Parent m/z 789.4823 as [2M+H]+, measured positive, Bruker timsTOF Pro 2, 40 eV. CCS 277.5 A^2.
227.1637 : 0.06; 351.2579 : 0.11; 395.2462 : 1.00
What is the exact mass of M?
394.2380
Based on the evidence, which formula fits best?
C20H31FN4O3
Which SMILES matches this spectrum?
CN(CC1CC(F)CN1Cc1nccn1C)C(=O)C1(C(=O)O)CCCCCC1
